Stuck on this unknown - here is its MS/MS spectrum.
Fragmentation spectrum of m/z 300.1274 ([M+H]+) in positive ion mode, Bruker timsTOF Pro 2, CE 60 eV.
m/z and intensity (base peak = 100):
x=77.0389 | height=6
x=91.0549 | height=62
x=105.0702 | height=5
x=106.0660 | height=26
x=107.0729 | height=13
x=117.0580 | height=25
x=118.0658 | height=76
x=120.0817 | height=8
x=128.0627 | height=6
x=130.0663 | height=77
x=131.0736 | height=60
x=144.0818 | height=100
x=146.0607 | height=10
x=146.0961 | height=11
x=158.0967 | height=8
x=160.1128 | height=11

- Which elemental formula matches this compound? C14H21NO4S
- Any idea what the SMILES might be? O=S(C)(=O)Cc1ccccc1NCC(C)CC(=O)OC
